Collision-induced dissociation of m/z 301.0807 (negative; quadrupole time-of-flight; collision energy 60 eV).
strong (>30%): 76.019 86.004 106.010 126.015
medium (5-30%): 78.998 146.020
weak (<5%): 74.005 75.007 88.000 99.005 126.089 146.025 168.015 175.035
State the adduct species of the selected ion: [M-H]-. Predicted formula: C13H13F3N2O3. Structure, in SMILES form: O=C(O)CC1CCCN1C(=O)c1ncccc1C(F)(F)F.
